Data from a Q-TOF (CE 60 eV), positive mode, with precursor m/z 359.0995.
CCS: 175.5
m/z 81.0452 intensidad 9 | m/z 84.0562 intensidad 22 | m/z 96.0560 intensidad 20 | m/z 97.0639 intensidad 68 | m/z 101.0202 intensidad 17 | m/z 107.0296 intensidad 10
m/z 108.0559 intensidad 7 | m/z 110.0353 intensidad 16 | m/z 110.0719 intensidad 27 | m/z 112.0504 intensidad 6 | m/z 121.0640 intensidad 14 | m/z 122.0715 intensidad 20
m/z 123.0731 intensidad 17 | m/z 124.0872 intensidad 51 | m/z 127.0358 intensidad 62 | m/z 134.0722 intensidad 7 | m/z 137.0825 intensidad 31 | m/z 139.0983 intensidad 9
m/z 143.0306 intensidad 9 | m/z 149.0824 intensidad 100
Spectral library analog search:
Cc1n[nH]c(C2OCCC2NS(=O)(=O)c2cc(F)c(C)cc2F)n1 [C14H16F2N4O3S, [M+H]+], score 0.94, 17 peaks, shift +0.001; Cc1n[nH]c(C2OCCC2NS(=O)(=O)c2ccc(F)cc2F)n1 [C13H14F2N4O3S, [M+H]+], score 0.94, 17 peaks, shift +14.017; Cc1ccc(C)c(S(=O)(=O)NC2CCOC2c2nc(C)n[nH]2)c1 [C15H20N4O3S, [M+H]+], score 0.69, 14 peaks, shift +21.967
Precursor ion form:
[M+H]+
Monoisotopic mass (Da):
358.0911
What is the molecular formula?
C14H16F2N4O3S
Determine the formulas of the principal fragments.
149.0824 C7H9N4+; 127.0358 C7H5F2+; 124.0872 C6H10N3+
Q: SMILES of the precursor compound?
Cc1n[nH]c(C2OCCC2NS(=O)(=O)c2ccc(C)c(F)c2F)n1
